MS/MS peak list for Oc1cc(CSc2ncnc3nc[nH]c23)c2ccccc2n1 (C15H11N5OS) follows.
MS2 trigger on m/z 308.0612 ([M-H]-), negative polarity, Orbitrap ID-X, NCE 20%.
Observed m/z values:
Product m/z | RA
308.060 | 1000
150.000 | 187
274.072 | 176
